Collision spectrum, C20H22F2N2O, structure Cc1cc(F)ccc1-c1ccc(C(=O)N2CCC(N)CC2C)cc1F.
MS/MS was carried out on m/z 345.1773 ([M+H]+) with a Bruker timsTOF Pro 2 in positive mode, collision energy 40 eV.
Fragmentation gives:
"ProductMz","rel_int","ion"
"231.0619","100.0","C14H9F2O+"
"183.0612","17.7",""
"203.0674","9.3","C13H9F2+"
"188.0436","5.4","C12H6F2+"
"201.0516","2.0","C13H7F2+"
Collision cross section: 187.1
